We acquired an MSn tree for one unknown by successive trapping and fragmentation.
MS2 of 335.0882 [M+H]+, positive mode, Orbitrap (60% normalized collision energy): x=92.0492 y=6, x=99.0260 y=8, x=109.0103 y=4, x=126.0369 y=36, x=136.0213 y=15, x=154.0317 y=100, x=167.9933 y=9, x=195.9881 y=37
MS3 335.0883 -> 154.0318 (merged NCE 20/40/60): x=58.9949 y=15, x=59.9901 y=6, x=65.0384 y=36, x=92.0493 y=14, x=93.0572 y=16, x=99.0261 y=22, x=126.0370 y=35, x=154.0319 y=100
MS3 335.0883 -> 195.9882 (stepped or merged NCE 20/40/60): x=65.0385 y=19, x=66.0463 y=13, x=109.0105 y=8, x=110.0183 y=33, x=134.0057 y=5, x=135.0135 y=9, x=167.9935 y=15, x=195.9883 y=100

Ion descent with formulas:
C16H19N2O2S2+ -(C9H11NOS)-> C7H8NOS+
C16H19N2O2S2+ -(C8H13NO)-> C8H6NOS2+
{"formula": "C16H18N2O2S2", "smiles": "CCOC(=O)c1c(NC(=S)Nc2ccccc2)sc(C)c1C"}
